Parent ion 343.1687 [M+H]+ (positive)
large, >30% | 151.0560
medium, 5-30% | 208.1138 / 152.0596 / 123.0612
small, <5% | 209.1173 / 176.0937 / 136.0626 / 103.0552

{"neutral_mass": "342.1604", "candidate_formulas": "C17H19FN6O (+2.9 ppm), C22H21F3 (+5.5 ppm), C12H26N2O9 (-7.0 ppm), C18H24F2O4 (-8.3 ppm); 54 CHNOPSFCl formulas within 10 ppm", "formula": "C17H19FN6O", "smiles": "Cc1cc(C(=O)NCCCn2cnc3c(N)ncnc32)cc(C)c1F", "instrument": "Bruker timsTOF Pro 2", "collision_energy": "40 eV", "ccs": "185.7"}
